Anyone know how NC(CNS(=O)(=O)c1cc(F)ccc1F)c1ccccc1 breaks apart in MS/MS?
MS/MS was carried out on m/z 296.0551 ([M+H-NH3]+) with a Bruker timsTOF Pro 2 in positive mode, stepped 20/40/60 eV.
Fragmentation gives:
[91.055,0.71], [101.020,0.06], [113.020,0.51] = C6H3F2+, [117.057,0.17] = C8H7N+, [118.065,1.00] = C8H8N+, [119.073,0.44] = C8H9N+, [176.982,0.33] = C6H3F2O2S+, [296.058,0.10] = C14H12F2NO2S+
Collision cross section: 170.5
